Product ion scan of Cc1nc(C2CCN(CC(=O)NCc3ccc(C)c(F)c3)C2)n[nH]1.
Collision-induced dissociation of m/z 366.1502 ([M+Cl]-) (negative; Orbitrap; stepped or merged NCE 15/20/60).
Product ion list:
strong (>30%): 330.1734
medium (5-30%): 108.0562 163.0982 122.0718 366.1495
weak (<5%): 165.1139 320.1396 151.0983
